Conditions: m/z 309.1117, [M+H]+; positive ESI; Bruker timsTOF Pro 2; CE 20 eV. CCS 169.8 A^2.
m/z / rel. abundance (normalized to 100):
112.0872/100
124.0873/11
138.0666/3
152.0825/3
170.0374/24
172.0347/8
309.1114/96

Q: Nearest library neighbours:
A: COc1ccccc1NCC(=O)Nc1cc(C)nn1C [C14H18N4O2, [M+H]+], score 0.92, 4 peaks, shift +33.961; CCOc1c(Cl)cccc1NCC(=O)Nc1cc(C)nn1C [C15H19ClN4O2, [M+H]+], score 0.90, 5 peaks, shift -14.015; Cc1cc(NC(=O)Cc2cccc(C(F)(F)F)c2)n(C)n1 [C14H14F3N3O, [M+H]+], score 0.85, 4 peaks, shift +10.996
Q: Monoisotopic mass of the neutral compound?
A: 308.1040
Q: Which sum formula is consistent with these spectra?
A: C14H17ClN4O2
Q: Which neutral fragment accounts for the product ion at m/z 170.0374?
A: C6H9N3O
Q: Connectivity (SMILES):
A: COc1c(Cl)cccc1NCC(=O)Nc1cc(C)nn1C
